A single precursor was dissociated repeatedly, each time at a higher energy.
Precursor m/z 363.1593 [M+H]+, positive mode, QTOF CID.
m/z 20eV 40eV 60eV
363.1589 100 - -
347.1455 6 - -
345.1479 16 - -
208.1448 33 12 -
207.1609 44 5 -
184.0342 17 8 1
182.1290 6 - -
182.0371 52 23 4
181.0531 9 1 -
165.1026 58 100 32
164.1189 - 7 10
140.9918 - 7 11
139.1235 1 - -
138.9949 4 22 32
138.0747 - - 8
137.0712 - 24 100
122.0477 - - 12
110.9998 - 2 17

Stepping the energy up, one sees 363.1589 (C18H24ClN4O2+) lose its lead to 137.0712 (C7H9N2O+).
fragments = 345.1479 C18H22ClN4O+, 208.1448 C11H18N3O+, 207.1609 C11H19N4+, 182.0371 C9H9ClNO+, 165.1026 C9H13N2O+, 138.9949 C7H4ClO+, 137.0712 C7H9N2O+, 110.9998 C6H4Cl+
formula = C18H23ClN4O2
smiles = CCn1nc(C(C)C)cc1C(=O)NCCNC(=O)c1ccccc1Cl
